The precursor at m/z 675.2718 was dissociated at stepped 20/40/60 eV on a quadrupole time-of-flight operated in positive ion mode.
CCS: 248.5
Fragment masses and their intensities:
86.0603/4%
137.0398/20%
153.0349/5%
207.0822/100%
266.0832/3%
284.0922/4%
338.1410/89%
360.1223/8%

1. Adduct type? [2M+H]+
2. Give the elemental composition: C17H20FNO5
3. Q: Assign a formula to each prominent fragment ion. 284.0922 C16H14NO4+; 153.0349 C8H6FO2+; 137.0398 C8H6FO+; 86.0603 C4H8NO+
4. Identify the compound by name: 4-{3-[(cyclopropylmethoxy)methyl]-4-fluorobenzoyl}morpholine-3-carboxylic acid
5. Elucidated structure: O=C(O)C1COCCN1C(=O)c1ccc(F)c(COCC2CC2)c1
